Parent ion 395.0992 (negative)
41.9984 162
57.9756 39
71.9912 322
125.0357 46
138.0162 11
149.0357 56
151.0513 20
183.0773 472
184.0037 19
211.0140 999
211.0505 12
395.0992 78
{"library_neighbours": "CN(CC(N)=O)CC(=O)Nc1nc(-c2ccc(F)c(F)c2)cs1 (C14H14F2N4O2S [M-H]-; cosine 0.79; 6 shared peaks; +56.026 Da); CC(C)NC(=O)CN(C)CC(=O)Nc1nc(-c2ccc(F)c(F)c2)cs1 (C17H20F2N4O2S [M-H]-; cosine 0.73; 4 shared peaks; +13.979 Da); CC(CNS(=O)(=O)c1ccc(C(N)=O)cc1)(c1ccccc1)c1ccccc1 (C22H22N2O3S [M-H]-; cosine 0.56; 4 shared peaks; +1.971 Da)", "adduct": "[M-H]-", "formula": "C17H18F2N4O3S", "diagnostic_ions": "41.9984 = cyanate", "smiles": "COC1CC(C(N)=O)N(CC(=O)Nc2nc(-c3ccc(F)c(F)c3)cs2)C1", "instrument": "Orbitrap ID-X, MSn scans merged into one pseudo-MS2", "collision_energy": "merged NCE 20/30/40/60"}
